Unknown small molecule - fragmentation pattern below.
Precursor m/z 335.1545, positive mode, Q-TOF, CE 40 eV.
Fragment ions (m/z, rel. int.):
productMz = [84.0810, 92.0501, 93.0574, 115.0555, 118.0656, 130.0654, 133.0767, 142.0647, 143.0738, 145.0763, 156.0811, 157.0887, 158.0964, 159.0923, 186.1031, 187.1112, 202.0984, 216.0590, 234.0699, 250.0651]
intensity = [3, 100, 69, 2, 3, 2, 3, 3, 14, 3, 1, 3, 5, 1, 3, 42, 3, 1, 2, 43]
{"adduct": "[M+H]+", "precursor_ion": "C16H23N4O2S+", "fragments": "250.0651 C11H12N3O2S+; 93.0574 C6H7N+; 92.0501 C6H6N+", "formula": "C16H22N4O2S", "rdbe": "8", "groups": "sulfonamide; pyridine; pyrazole", "smiles": "CCN(C1CC1)S(=O)(=O)c1c(C)nn(Cc2cccnc2)c1C"}
